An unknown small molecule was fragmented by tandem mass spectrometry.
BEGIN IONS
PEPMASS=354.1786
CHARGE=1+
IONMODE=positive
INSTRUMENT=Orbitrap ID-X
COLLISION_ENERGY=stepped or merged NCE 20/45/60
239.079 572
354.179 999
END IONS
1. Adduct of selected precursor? [M+Na]+
2. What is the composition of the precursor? C18H25N3NaO3+
3. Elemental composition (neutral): C18H25N3O3
4. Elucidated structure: O=C(NCc1cccc(N2CCCC2=O)c1)N1CCCC(CO)C1
